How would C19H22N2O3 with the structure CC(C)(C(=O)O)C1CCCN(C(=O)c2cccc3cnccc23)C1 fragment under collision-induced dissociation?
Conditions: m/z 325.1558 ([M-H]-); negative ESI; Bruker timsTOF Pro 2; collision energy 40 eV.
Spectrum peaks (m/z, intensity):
LARGE (> 30 %)	128.0506 [C9H6N-]
MEDIUM (5–30 %)	183.0553 [C11H7N2O-] 279.1506 [C18H19N2O-]
SMALL (≤ 5 %)	101.0393 281.1649 [C18H21N2O-]
CCS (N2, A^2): 180.2
